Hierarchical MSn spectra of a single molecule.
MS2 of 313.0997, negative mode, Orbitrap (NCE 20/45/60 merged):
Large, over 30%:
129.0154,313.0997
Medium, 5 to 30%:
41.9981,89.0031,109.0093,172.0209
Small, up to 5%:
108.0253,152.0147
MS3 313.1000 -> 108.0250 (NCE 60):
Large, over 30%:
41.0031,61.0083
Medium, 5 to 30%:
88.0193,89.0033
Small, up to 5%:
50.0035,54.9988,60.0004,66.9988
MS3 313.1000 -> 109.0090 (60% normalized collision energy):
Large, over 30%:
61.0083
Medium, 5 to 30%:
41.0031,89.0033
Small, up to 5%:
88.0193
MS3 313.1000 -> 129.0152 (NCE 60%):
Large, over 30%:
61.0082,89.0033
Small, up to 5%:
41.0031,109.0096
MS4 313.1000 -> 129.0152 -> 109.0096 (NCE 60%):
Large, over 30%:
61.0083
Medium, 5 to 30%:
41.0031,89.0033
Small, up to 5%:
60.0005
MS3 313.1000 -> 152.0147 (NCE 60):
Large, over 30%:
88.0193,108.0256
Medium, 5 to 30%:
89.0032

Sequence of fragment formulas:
C14H15F2N2O4- -(C8H12FNO4)-> C6H3FN-
C14H15F2N2O4- -(C8H13FN2O3)-> C6H2FO-
{"adduct": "[M-H]-", "formula": "C14H16F2N2O4", "smiles": "C1CN(C(=O)CCNC(=O)c2c(F)ccc(O)c2F)CCO1"}
